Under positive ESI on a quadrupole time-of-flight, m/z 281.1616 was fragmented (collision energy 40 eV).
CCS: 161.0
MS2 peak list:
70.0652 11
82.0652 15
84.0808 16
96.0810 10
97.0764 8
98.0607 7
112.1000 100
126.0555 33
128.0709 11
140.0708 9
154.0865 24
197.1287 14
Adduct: [M+H]+
Neutral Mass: 280.1535
Precursor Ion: C13H21N4O3+
Fragments: 197.1287 C10H17N2O2+; 154.0865 C8H12NO2+; 128.0709 C6H10NO2+; 126.0555 C6H8NO2+; 112.1000 C6H12N2+; 84.0808 C5H10N+; 82.0652 C5H8N+; 70.0652 C4H8N+
Formula: C13H20N4O3
Rdbe: 6
Groups: lactone, tertiary amine
Smiles: Cc1nc(CN2CCCN(C3CCOC3=O)CC2)no1
